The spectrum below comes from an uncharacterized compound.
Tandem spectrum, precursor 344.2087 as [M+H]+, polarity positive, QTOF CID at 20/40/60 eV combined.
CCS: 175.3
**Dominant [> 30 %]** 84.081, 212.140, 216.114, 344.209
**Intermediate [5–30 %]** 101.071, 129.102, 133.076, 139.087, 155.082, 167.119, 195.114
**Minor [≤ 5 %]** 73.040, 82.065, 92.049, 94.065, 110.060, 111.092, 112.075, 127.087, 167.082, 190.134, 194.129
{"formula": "C18H25N5O2", "smiles": "Cc1nc2ccccc2n1CCCNC(=O)NC1CCCCNC1=O", "name": "3-[3-(2-methyl-1H-1,3-benzodiazol-1-yl)propyl]-1-(2-oxoazepan-3-yl)urea"}
